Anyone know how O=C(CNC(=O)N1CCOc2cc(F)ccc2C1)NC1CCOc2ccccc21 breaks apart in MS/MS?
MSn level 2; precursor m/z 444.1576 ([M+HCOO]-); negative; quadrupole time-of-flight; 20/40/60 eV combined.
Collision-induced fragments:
<5%: 177.0664, 162.0923, 134.0602, 125.0402
5-30%: 274.1196, 231.0776, 124.0323
>30%: 398.1521, 205.0980, 166.0674
